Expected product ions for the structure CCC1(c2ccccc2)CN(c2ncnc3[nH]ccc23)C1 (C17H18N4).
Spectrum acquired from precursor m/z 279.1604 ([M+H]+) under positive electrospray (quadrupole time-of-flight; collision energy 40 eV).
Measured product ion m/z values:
- 91.0548	31 C7H7+
- 93.0455	3
- 105.0704	4 C8H9+
- 115.0551	3 C9H7+
- 117.0704	11 C9H9+
- 118.0404	34 C6H4N3+
- 120.0563	3 C6H6N3+
- 130.0782	5 C10H10+
- 135.0671	10 C6H7N4+
- 145.1013	5 C11H13+
- 146.0718	3 C8H8N3+
- 147.0671	100 C7H7N4+
- 159.0670	17 C8H7N4+
- 173.0825	12 C9H9N4+
- 279.1611	3 C17H19N4+
